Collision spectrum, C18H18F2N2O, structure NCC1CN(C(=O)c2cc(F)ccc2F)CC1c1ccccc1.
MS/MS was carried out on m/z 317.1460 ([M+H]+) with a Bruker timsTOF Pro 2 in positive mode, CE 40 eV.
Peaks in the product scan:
strong: 141.015
medium: 113.020; 131.086; 91.055
weak: 128.063; 143.086
Ion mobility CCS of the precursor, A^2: 176.1
